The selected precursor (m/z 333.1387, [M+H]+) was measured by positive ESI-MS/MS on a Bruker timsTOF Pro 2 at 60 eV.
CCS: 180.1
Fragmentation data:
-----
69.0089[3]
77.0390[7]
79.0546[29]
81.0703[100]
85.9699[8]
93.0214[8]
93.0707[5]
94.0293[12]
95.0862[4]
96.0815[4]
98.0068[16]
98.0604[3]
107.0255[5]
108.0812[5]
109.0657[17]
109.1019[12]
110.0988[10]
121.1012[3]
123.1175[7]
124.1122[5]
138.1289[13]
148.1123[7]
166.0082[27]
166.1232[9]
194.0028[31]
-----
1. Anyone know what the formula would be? C16H20N4O2S
2. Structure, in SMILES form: c1(NC(=O)N2CC(C)C3CCCCC32)nnc(-c2ccco2)s1
